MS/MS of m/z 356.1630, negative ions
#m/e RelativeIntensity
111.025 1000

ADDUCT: [M+HCOO]-
FORMULA: C15H22FN3O3
FRAGMENTS: 111.025 C6H4FO-
GROUPS: amide; urea; benzene ring; aryl fluoride
SMILES: C(CC(=O)NC(C)C)NC(=O)NCCOc1cccc(F)c1
INSTRUMENT: Bruker timsTOF Pro 2
COLLISION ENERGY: 40 eV
CCS: 187.8
